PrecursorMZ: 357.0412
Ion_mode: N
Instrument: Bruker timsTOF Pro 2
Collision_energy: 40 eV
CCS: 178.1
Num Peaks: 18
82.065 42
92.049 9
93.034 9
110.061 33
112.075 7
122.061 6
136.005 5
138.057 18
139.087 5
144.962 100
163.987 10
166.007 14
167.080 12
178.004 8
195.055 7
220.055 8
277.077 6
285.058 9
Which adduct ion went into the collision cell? [M-H]-. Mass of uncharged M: 358.0487. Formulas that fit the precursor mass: C15H16Cl2N2O4 (-0.7 ppm), C19H12F2O3S (+2.7 ppm), C10H12ClN8O3P (+7.3 ppm), C13H13Cl2FN6O (-7.6 ppm); 152 CHNOPSFCl formulas within 10 ppm. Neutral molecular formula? C15H16Cl2N2O4. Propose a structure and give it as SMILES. CNC(=O)C1CCC(C(=O)O)N(C(=O)c2ccc(Cl)cc2Cl)C1.
